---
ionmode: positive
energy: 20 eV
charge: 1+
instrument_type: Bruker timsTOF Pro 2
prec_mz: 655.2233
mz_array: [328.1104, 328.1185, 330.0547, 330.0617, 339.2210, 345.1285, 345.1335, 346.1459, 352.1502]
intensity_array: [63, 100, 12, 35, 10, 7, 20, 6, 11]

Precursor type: [2M+H]+. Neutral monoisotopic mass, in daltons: 327.1082. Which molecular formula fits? C16H16F3NO3.
